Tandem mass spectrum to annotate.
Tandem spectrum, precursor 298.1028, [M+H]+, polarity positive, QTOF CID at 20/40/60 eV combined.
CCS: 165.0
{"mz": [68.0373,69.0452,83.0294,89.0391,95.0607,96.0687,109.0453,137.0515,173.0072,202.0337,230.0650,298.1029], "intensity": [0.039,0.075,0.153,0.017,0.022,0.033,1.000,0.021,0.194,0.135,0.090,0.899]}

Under [M+H]+, neutral M equals 298.1028 - 1.0073 = 297.0955 Da.
34 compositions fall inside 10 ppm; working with C13H16FN3O2S (+2.7 ppm; RDBE 7).
Subformula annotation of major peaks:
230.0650 C10H13FNO2S+, loss of C3H4N2
202.0337 C8H9FNO2S+, loss of C5H8N2
173.0072 C7H6FO2S+, loss of C6H11N3
109.0453 C7H6F+, loss of C6H11N3O2S; fluorobenzyl
69.0452 C3H5N2+, loss of C10H12FNO2S
Bond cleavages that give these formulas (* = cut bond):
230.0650 *CCCNS(=O)(=O)c1cc(F)ccc1C
202.0337 *CNS(=O)(=O)c1cc(F)ccc1C
173.0072 *S(=O)(=O)c1cc(F)ccc1C
109.0453 *c1cc(F)ccc1C
The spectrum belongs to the C13H16FN3O2S compound Cc1ccc(F)cc1S(=O)(=O)NCCCn1ccnc1.
